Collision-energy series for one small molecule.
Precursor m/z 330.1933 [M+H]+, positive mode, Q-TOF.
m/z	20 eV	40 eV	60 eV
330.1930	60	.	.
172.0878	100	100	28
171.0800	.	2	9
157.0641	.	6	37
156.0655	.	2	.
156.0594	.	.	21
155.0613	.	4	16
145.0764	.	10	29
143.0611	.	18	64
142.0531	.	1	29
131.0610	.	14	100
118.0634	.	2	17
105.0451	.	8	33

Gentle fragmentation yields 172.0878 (C10H10N3+) as the main ion, while stronger fragmentation makes 131.0610 (C8H7N2+) the main ion.
Fragment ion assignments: 172.0878 C10H10N3+, 155.0613 C10H7N2+, 145.0764 C9H9N2+, 143.0611 C9H7N2+, 142.0531 C9H6N2+, 131.0610 C8H7N2+, 105.0451 C6H5N2+. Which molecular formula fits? C17H23N5O2. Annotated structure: Cn1cc(CN2CCCC(O)(CC(N)=O)C2)c(-c2cccnc2)n1.
